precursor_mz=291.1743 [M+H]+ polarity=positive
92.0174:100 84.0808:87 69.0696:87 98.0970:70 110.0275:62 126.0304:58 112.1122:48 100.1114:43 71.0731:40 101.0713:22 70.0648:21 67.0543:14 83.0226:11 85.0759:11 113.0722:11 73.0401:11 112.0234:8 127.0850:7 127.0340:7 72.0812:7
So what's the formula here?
C13H26N2O3S
Peak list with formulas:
110.0275 C2H8NO2S+; 98.0970 C6H12N+; 92.0174 C2H6NOS+; 84.0808 C5H10N+; 69.0696 C5H9+
Precursor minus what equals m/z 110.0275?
C11H19NO
What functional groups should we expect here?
sulfone; urea
Candidate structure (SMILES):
CC(C1CC1)N(C)C(=O)NCCS(=O)(=O)C(C)(C)C
Which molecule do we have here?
1-(1-cyclopropylethyl)-1-methyl-3-[2-(2-methylpropane-2-sulfonyl)ethyl]urea
Instrument:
Bruker timsTOF Pro 2
Which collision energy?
60 eV
Collision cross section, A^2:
167.7
